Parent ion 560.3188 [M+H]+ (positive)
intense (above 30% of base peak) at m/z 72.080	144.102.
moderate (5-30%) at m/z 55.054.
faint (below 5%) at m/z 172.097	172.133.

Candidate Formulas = C27H41N7O6 (-0.6 ppm), C28H48ClFN3O3P (+1.7 ppm), C26H45N3O10 (+1.8 ppm), C22H44F3N7O4S (-2.2 ppm); 101 CHNOPSFCl formulas within 5 ppm
Formula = C26H45N3O10
Diagnostic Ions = 72.080 = valine immonium
Class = Organic acids and derivatives > Peptidomimetics > Depsipeptides
Smiles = C(C)(C)C(OC(=O)C(NC(=O)C(C)O)C(C)C)C(=O)NC(C(=O)OC(C)C(=O)NC(C(=O)O)C(C)C)C(C)C
Instrument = Orbitrap ID-X
Collision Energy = NCE 60
